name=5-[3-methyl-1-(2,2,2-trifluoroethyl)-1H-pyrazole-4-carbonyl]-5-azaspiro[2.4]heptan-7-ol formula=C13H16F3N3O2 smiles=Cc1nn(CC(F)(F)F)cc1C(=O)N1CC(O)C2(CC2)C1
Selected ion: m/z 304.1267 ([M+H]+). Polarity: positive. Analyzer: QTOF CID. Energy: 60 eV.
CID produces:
81.021	2	C4H3NO+
82.029	7	C4H4NO+
83.010	7	C2H2F3+
93.045	5	C5H5N2+
94.053	7	C5H6N2+
95.031	3
110.022	10
121.040	8	C6H5N2O+
122.048	6	C6H6N2O+
171.038	25
191.044	100	C7H6F3N2O+
CCS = 167.0
